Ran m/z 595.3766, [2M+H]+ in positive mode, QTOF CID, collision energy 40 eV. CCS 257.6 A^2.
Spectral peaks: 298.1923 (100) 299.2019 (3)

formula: C18H23N3O
